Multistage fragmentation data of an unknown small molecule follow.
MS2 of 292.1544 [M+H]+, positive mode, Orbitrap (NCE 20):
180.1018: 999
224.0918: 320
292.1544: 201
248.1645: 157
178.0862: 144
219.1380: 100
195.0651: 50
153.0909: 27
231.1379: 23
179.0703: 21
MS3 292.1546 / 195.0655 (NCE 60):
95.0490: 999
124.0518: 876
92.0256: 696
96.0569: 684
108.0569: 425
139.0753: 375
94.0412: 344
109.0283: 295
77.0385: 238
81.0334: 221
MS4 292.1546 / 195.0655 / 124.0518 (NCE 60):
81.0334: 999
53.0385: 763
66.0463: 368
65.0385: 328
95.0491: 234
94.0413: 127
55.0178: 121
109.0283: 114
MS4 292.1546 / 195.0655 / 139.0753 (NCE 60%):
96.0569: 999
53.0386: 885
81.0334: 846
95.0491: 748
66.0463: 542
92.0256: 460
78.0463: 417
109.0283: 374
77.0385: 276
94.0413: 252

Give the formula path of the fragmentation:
C16H22NO4+, minus C6H11N gives C10H11O4+, minus C3H3O2 gives C7H8O2+
C16H22NO4+, minus C6H11N gives C10H11O4+, minus C2O2 gives C8H11O2+
Formula	C16H21NO4
Smiles	CC1=CCN(C(C(=O)O)c2cc(OC)cc(OC)c2)CC1
